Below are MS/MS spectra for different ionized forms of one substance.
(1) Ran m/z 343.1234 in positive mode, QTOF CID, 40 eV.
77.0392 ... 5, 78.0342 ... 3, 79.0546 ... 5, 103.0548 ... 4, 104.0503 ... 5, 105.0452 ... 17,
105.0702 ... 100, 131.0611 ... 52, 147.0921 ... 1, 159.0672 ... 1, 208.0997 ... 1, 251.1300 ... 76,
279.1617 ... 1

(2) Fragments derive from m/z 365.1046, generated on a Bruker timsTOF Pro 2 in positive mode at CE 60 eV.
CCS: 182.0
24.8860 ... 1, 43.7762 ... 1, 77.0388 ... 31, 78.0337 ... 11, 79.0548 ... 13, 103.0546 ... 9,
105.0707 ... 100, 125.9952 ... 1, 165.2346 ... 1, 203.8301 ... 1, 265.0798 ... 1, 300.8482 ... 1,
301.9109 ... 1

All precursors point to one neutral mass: 342.1161 from 343.1234 as [M+H]+, 342.1154 from 365.1046 as [M+Na]+.
Formula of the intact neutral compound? C17H18N4O2S. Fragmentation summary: from the [M+Na]+ precursor, 105.0707 C8H9+; 103.0546 C8H7+; 79.0548 C6H7+; 78.0337 C5H4N+; 77.0388 C6H5+. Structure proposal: c1cccc(-c2nnc(S(=O)(=O)Cc3cccc(C)c3)n2CC)n1.
